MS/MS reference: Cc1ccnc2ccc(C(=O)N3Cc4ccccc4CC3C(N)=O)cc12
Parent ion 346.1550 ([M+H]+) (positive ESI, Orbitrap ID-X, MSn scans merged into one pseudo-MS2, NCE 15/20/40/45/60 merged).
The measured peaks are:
- major (>30%): 346.1547 / 144.0807 / 143.0729 / 142.0651
- moderate (5-30%): 187.0866 / 172.0757 / 170.0600 / 141.0572 / 115.0541
- minor (<5%): 188.0707 / 175.0629 / 130.0651
